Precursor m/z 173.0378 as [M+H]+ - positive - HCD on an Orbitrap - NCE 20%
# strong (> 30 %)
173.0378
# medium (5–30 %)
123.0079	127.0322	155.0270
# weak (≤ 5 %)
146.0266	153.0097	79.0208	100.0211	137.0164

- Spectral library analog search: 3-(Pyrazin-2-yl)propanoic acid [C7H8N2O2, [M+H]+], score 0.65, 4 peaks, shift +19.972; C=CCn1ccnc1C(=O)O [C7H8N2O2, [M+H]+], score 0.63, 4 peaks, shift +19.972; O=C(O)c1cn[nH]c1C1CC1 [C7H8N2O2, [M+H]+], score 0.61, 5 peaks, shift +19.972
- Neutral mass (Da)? 172.0306
- Top-ranked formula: C6H8N2O2S
- Assign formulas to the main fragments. 155.0270 C6H7N2OS+; 127.0322 C5H7N2S+
- What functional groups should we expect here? carboxylic acid; thiazole
- Translate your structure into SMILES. Cc1csc(NCC(=O)O)n1
